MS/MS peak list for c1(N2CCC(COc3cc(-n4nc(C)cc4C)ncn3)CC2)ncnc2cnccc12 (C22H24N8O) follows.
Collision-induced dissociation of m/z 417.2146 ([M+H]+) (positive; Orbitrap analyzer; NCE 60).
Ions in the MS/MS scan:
**tall [> 30 %]** 227.1289 [C13H15N4+] / 159.0663 [C8H7N4+]
**medium [5–30 %]** 173.0821 [C9H9N4+] / 81.0697 [C6H9+] / 199.0976 [C11H11N4+] / 69.0697 [C5H9+] / 147.0664 [C7H7N4+] / 97.0759 [C5H9N2+]
